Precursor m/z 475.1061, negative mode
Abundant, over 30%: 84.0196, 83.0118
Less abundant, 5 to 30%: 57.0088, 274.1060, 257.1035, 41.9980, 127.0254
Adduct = [M-H]-
Formula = C21H22Cl2N6O3
Smiles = CCN(CC)c1ccc(C=NNC(=O)c2nonc2N)c(OCc2ccc(Cl)cc2Cl)c1
Name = 4-amino-N'-[2-[(2,4-dichlorobenzyl)oxy]-4-(diethylamino)benzylidene]-1,2,5-oxadiazole-3-carbohydrazide
Instrument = Orbitrap ID-X
Collision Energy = 30% (normalized)
